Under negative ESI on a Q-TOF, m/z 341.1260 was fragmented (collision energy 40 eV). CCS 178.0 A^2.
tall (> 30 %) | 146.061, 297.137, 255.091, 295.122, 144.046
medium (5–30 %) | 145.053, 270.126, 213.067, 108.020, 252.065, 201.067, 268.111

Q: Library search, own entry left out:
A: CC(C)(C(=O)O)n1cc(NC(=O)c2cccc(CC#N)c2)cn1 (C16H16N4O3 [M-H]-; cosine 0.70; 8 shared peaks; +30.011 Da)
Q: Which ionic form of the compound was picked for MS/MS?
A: [M-H]-
Q: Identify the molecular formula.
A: C17H18N4O4
Q: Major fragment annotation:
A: 297.137 C16H17N4O2-, 295.122 C16H15N4O2-, 270.126 C15H16N3O2-, 268.111 C15H14N3O2-, 255.091 C13H11N4O2-, 146.061 C9H8NO-, 144.046 C9H6NO-, 108.020 C4H2N3O-
Q: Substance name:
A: 2-methyl-2-[4-(2-oxo-1,2,3,4-tetrahydroquinoline-6-amido)-1H-pyrazol-1-yl]propanoic acid
Q: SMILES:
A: c12cc(C(=O)Nc3cnn(C(C)(C)C(=O)O)c3)ccc1NC(=O)CC2
